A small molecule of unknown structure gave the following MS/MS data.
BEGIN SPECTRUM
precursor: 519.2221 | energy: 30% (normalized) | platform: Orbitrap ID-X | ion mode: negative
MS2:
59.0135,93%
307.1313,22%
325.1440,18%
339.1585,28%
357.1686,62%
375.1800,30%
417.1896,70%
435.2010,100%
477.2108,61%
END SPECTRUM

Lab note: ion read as [M-H]-, so M = 519.2221 + 1.0073 = 520.2294 Da.
Candidate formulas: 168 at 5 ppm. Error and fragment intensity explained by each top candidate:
C20H33FN6O9 +0.1 ppm, 100%
C24H28N10O4 -0.2 ppm, 100%
C27H36O10 -2.8 ppm, 100%
Candidate C27H36O10 preferred (-2.8 ppm, RDBE 10); candidates such as C24H28N10O4 achieve the same coverage only with more heteroatom kinds.
Going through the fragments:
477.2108 C25H33O9-, loss of ketene (C2H2O)
435.2010 C23H31O8-, loss of C4H4O2
417.1896 C23H29O7-, loss of C4H6O3
375.1800 C21H27O6-, loss of C6H8O4
357.1686 C21H25O5-, loss of C6H10O5
339.1585 C21H23O4-, loss of C6H12O6
59.0135 C2H3O2-, loss of C25H32O8; acetate or sugar cross-ring ion
Result: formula C27H36O10, SMILES COC(=O)C1(C)C(OC(C)=O)CC(OC(C)=O)C2(C)c3c(O)cc(C(C)C)cc3C(O)C(OC(C)=O)C12
